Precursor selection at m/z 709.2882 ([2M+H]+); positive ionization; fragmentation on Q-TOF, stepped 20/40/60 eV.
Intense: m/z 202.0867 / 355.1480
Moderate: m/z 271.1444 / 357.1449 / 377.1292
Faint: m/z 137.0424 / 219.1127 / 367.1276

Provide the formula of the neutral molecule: C20H22N2O2S. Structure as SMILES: O=C1CCCN1Cc1ccc(C(=O)N2CCCC2c2cccs2)cc1.
